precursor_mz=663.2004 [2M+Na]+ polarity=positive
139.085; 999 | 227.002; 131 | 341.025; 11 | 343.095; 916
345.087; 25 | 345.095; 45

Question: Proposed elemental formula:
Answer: C13H16N6O2S
Question: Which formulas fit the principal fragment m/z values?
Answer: 139.085 C5H12N2NaO+
Question: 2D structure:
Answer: C(=O)(Nc1nnc(-c2ccccn2)s1)N(C)CCC(=O)NC
Question: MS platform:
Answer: Bruker timsTOF Pro 2
Question: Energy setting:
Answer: stepped 20/40/60 eV
Question: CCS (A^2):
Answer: 234.6
